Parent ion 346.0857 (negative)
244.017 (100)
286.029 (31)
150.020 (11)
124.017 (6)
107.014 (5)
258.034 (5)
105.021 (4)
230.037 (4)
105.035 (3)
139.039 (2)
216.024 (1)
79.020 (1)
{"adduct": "[M-H]-", "neutral_mass": "347.0924", "candidate_formulas": "C18H18ClNO4 (+1.6 ppm), C12H13N9O2S (+4.9 ppm), C9H14F5N7S (-6.3 ppm), C10H15FN7O4P (+6.5 ppm); 85 CHNOPSFCl formulas within 10 ppm", "formula": "C18H18ClNO4", "precursor_ion": "C18H17ClNO4-", "fragments": "286.029 C15H9ClNO3-; 258.034 C14H9ClNO2-; 244.017 C13H7ClNO2-; 230.037 C13H9ClNO-; 150.020 C7H4NO3-; 107.014 C6H3O2-", "smiles": "COC(=O)Cc1occc1C(=O)NC1(c2ccc(Cl)cc2)CCC1", "name": "methyl 2-(3-{[1-(4-chlorophenyl)cyclobutyl]carbamoyl}furan-2-yl)acetate", "instrument": "Bruker timsTOF Pro 2", "collision_energy": "40 eV", "ccs": "181.7"}
